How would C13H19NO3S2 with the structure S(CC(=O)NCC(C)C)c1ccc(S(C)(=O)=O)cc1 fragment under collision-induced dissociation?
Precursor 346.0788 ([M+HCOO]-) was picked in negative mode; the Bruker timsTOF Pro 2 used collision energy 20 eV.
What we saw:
peaks:
  201.0048: 100
  300.0732: 61
  186.9895: 7
CCS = 175.0
